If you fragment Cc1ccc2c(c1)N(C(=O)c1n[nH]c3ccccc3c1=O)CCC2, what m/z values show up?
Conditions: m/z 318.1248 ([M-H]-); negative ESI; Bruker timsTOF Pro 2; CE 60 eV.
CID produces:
88.0327[0.09] = C7H4-|115.0296[1.00] = C7H3N2-|116.0378[0.74] = C7H4N2-|117.0340[0.02] = C8H5O-|142.0661[0.54] = C10H8N-
144.0816[0.22] = C10H10N-|145.0405[0.39] = C8H5N2O-|146.0967[0.05] = C10H12N-|170.0364[0.07] = C9H4N3O-|171.0571[0.09]
173.0364[0.04] = C9H5N2O2-
